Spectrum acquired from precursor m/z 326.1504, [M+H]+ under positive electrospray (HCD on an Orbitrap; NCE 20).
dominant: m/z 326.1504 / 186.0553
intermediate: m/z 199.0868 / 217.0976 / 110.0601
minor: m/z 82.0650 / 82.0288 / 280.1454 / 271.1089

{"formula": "C18H19N3O3", "fragments": "217.0976 C12H13N2O2+, 199.0868 C12H11N2O+, 186.0553 C11H8NO2+, 110.0601 C6H8NO+", "smiles": "CCc1nocc1CN(C)C(=O)c1ccc2c(C)cc(=O)[nH]c2c1"}
